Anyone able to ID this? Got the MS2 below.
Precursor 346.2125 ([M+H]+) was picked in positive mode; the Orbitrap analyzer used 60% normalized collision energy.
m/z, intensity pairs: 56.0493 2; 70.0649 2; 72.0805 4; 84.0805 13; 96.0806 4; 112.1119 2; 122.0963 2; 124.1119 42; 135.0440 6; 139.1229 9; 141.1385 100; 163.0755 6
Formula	C19H27N3O3
Smiles	CC1CN2CCCC2CN1C(=O)NCc1ccc2c(c1)OCCCO2
